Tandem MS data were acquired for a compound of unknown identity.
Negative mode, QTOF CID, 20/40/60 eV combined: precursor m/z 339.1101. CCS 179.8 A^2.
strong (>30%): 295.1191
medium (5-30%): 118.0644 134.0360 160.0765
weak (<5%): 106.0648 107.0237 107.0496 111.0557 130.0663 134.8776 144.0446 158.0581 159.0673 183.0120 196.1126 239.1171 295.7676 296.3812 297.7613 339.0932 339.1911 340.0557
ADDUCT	[M-H]-
NEUTRAL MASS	340.1172
PRECURSOR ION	C17H15N4O4-
FRAGMENTS	295.1191 C16H15N4O2-, 160.0765 C10H10NO-, 134.0360 C6H4N3O-
NEUTRAL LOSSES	CO2 (carbon dioxide) to 295.1191
FORMULA	C17H16N4O4
RDBE	12
GROUPS	carboxylic acid, amide, benzene ring, pyridine
SMILES	O=C(O)Cc1cccc(NC(=O)CCn2nc3ccccn3c2=O)c1
